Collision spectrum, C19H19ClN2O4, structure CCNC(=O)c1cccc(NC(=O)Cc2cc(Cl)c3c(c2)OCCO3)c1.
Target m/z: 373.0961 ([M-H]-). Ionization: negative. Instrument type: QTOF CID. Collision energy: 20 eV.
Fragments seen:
minor (0-5%) | 118.0296 [C7H4NO-], 209.0013 [C10H6ClO3-]
moderate (5-30%) | 154.9908 [C7H4ClO2-], 183.0210 [C9H8ClO2-]
major (30-100%) | 189.0665 [C10H9N2O2-], 373.0958 [C19H18ClN2O4-]
